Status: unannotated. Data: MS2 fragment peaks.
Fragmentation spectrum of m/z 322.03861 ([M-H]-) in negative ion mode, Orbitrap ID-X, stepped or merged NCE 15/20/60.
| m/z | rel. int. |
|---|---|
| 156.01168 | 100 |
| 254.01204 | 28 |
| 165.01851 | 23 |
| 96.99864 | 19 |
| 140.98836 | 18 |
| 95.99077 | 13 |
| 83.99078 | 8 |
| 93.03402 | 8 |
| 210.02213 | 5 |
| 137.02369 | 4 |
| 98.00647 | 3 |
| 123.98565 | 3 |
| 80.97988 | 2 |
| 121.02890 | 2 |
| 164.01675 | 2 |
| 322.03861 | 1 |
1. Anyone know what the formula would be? C14H13NO6S
2. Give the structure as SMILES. COC(=O)c1sccc1NC(=O)C1C2C=CC(O2)C1C(=O)O
